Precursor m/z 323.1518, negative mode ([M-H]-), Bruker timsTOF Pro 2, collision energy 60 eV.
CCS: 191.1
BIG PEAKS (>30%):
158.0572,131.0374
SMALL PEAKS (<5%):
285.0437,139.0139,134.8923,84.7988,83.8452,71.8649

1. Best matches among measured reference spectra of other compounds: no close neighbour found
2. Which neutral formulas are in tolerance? C11H20N10S (-0.7 ppm), C18H20N4O2 (+1.4 ppm), C10H25ClN8S (-6.4 ppm); 35 CHNOPSFCl formulas within 10 ppm
3. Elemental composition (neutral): C18H20N4O2
4. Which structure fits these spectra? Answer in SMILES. COc1ccc2[nH]c(C(=O)N3CCC(c4ccn[nH]4)CC3)cc2c1
